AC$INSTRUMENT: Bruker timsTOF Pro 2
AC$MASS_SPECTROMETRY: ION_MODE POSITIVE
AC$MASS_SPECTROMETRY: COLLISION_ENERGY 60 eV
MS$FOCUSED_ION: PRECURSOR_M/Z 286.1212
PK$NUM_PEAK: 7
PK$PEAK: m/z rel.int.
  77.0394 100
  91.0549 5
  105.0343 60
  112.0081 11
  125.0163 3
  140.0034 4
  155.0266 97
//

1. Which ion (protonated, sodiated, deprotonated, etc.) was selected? [M+H]+
2. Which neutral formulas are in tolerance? C15H15F4N (-0.5 ppm), C14H20ClNO3 (+2.6 ppm), C7H17ClFN7O2 (+8.0 ppm); 29 CHNOPSFCl formulas within 10 ppm
3. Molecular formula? C14H20ClNO3
4. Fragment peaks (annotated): 155.0266 C8H8ClO+; 105.0343 C7H5O+; 77.0394 C6H5+
5. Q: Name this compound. 1-[(3-chloro-4-methoxyphenyl)methyl]-3-(hydroxymethyl)piperidin-4-ol
6. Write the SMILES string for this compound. COc1ccc(CN2CCC(O)C(CO)C2)cc1Cl
